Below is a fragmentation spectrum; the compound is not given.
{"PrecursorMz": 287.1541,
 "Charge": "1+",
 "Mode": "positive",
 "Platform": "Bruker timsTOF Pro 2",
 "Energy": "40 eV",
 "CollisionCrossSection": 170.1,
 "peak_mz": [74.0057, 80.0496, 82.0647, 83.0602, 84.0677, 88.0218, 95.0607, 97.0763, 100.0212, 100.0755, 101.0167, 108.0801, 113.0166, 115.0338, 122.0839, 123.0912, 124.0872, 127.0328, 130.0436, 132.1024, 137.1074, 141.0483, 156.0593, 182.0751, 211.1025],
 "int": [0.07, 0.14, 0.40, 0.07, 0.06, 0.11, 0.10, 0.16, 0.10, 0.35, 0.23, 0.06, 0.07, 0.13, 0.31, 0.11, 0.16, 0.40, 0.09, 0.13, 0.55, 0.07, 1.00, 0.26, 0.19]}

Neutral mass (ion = [M+H]+): 287.1541 - 1.0073 = 286.1468 Da.
Got 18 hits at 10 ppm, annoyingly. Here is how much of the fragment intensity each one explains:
C12H22N4O2S +1.7 ppm, 98%
C10H24FN2O4P +3.7 ppm, 57%
C14H20F2N2O2 -8.6 ppm, 87%
C12H19FN4O3 +9.5 ppm, 78%
Record: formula C12H22N4O2S; mass accuracy +1.7 ppm; RDBE 4; chosen by fragment support.
So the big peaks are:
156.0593 C6H10N3S+, loss of C6H13NO2
137.1074 C8H13N2+, loss of C4H10N2O2S
127.0328 C5H7N2S+, loss of C7H16N2O2
100.0755 C5H10NO+, loss of C7H13N3OS
82.0647 C5H8N+, loss of C7H15N3O2S
Our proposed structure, CCc1nsc(N2CCN(CC(O)COC)CC2)n1, matches the formula C12H22N4O2S.
